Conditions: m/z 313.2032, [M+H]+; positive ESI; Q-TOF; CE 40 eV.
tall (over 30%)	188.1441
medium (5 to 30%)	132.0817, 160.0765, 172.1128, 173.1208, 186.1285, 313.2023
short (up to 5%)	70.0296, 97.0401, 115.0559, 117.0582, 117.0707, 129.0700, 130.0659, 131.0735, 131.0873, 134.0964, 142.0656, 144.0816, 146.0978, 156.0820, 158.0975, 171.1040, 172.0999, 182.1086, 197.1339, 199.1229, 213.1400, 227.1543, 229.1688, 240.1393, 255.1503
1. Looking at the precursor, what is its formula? C18H25N4O+
2. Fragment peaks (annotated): 188.1441 C13H18N+; 173.1208 C12H15N+; 132.0817 C9H10N+
3. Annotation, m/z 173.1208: C12H15N+
4. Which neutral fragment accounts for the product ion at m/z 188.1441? C5H7N3O
5. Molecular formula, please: C18H24N4O
6. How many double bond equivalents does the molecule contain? 9
7. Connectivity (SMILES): CCn1nncc1C(=O)N1CCc2ccc(C(C)(C)C)cc2C1
